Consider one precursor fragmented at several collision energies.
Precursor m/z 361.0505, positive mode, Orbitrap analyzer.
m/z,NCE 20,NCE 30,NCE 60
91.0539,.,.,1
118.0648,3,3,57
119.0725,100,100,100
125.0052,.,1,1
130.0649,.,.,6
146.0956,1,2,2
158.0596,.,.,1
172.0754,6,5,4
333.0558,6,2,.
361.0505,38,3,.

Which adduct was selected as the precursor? [M+H]+. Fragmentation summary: 119.0725 C8H9N+, 118.0648 C8H8N+. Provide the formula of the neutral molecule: C18H14Cl2N2O2. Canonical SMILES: O=C1CC(N2CCc3ccccc32)C(=O)N1c1cc(Cl)cc(Cl)c1.
